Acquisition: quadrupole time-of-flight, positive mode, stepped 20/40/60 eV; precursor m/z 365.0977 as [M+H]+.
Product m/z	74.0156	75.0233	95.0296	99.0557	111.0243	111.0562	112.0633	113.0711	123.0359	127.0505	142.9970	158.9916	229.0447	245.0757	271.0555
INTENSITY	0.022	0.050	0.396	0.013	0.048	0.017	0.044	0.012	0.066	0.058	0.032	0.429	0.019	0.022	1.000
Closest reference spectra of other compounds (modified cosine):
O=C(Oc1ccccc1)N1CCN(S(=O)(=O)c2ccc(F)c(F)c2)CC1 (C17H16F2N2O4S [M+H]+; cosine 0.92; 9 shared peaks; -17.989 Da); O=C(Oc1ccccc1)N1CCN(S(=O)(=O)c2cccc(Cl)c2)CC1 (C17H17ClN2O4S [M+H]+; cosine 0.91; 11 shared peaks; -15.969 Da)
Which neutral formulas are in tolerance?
C12H12F4N6O3 (-0.8 ppm), C20H16F4S (-1.3 ppm), C17H17FN2O4S (+3.1 ppm), C14H21ClF4O2S (+4.8 ppm); 137 CHNOPSFCl formulas within 10 ppm
What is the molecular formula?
C17H17FN2O4S
Resolved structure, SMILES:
c1cccc(OC(=O)N2CCN(S(=O)(=O)c3ccccc3F)CC2)c1
